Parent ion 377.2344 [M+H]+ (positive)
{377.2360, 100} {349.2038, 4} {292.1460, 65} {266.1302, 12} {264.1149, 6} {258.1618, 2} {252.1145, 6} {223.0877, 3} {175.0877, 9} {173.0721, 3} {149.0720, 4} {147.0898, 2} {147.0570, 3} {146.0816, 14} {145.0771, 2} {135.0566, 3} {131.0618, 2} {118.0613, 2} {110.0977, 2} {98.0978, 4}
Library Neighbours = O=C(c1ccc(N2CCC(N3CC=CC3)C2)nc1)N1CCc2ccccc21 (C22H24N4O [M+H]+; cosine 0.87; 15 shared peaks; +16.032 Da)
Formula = C23H28N4O
Precursor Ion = C23H29N4O+
Neutral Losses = C5H11N (piperidine) to 292.1460
Rdbe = 12
Name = 1-{6-[3-(piperidin-1-yl)pyrrolidin-1-yl]pyridine-3-carbonyl}-2,3-dihydro-1H-indole
Smiles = O=C(c1ccc(N2CCC(N3CCCCC3)C2)nc1)N1CCc2ccccc21
Instrument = Bruker timsTOF Pro 2
Collision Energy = 20/40/60 eV combined
Ccs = 196.4
